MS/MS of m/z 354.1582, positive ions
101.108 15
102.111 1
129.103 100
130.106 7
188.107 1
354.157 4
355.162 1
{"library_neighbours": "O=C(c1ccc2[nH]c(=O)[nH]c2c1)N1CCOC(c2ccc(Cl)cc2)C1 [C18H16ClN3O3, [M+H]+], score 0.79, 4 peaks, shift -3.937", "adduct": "[M+H]+", "candidate_formulas": "C17H24ClN3O3 (+0.9 ppm), C15H23N5O3S (-3.5 ppm), C17H27Cl2F2N (+5.8 ppm), C16H21F2N5S (+6.7 ppm), C13H25F5NO2P (-9.6 ppm); 52 CHNOPSFCl formulas within 10 ppm", "formula": "C17H24ClN3O3", "smiles": "CCOc1ccc(Cl)cc1CCNC(=O)N1CCCN(C)C(=O)C1", "instrument": "Bruker timsTOF Pro 2", "collision_energy": "20 eV", "ccs": "172.6"}
